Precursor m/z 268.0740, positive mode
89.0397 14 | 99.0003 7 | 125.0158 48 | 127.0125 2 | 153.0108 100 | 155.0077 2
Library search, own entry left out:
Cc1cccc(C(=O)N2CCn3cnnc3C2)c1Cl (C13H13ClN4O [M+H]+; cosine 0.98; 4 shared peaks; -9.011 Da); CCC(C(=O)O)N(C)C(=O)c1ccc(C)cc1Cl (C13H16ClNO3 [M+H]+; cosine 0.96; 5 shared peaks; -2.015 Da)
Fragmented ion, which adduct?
[M+H]+
What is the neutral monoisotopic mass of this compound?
267.0662
Determine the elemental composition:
C13H14ClNO3
SMILES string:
C=CCN(CC(=O)O)C(=O)c1ccc(Cl)c(C)c1
MS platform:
Bruker timsTOF Pro 2
CE:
stepped 20/40/60 eV
Collision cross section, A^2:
223.8
